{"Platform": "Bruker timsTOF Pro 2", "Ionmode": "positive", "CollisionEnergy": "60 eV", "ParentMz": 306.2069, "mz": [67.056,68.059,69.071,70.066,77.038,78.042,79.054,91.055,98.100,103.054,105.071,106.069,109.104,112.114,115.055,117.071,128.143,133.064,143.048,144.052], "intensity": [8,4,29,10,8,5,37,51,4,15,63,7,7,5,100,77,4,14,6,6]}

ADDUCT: [M+H]+
CANDIDATE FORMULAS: C11H27N7OS (-0.5 ppm), C18H27NO3 (+1.7 ppm), C15H28FNO4 (-2.0 ppm), C11H24FN7O2 (+6.8 ppm), C15H31NO3S (-9.3 ppm); 10 CHNOPSFCl formulas within 10 ppm
FORMULA: C18H27NO3
SMILES: CC(C)CCC(C)(O)CNC(=O)C1(O)Cc2ccccc2C1
NAME: 2-hydroxy-N-(2-hydroxy-2,5-dimethylhexyl)-2,3-dihydro-1H-indene-2-carboxamide
